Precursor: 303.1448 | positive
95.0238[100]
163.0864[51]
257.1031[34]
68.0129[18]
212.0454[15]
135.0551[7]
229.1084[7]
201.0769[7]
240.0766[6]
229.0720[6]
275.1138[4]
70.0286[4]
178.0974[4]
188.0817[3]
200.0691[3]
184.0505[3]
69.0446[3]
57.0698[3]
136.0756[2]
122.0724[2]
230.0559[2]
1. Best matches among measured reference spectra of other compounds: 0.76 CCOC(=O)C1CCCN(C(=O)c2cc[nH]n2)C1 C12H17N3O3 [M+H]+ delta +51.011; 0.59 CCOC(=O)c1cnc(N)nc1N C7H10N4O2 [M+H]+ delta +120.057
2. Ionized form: [M+H]+
3. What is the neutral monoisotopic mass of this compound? 302.1379
4. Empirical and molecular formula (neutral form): C15H18N4O3
5. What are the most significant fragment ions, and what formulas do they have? 257.1031 C13H13N4O2+; 229.1084 C12H13N4O+; 212.0454 C11H6N3O2+; 201.0769 C10H9N4O+; 135.0551 C7H7N2O+
6. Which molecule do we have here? ethyl 4-amino-2-(4-ethoxyanilino)-5-pyrimidinecarboxylate
7. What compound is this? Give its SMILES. c1cc(Nc2ncc(C(=O)OCC)c(N)n2)ccc1OCC
8. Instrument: Orbitrap ID-X
9. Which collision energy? 60% (normalized)
